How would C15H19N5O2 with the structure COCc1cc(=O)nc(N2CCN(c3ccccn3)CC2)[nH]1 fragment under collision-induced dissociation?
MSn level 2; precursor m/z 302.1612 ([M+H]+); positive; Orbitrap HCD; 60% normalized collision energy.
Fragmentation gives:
182.0922 257 | 167.0686 41 | 151.0737 154 | 150.0658 260 | 147.0913 206 | 132.0679 37 | 122.0709 272 | 121.0756 999 | 119.0600 46 | 96.0440 180 | 95.0600 39 | 94.0647 63 | 84.0552 88 | 78.0335 60 | 69.0444 53
